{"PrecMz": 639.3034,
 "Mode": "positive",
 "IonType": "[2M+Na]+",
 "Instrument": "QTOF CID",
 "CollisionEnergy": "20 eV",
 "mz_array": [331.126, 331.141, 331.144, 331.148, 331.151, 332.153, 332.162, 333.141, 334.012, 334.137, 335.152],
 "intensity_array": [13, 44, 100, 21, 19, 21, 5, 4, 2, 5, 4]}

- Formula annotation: C16H24N2O2S
